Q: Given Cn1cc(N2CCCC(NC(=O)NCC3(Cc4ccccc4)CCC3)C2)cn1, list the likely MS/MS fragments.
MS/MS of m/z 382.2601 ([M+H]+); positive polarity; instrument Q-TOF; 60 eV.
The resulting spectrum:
masses = np.array([82.0660, 91.0551, 95.0615, 96.0575, 108.0566, 110.0722, 122.0722, 123.0832, 136.0880, 149.0952, 162.1035, 164.1189])
heights = np.array([3, 14, 11, 3, 56, 6, 9, 9, 40, 4, 5, 100])
ann = ["C5H8N+", "C7H7+", "C5H7N2+", "C4H6N3+", "C5H6N3+", "C5H8N3+", "C6H8N3+", "", "C7H10N3+", "", "C9H12N3+", "C9H14N3+"]
Collision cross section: 196.2
